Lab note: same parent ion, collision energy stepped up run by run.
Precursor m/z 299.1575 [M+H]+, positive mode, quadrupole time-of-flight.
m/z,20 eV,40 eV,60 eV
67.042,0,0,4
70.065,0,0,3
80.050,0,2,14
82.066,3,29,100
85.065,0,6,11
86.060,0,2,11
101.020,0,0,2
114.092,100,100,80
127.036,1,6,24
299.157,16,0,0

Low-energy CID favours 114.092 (C6H12NO+), whereas high-energy CID favours 82.066 (C5H8N+).
Give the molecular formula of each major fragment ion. 127.036 C7H5F2+, 114.092 C6H12NO+, 86.060 C4H8NO+, 85.065 C5H9O+, 82.066 C5H8N+, 80.050 C5H6N+. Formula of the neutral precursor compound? C15H20F2N2O2. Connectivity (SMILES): COCC1(C(=O)N(C)Cc2ccc(F)cc2F)CCCN1.
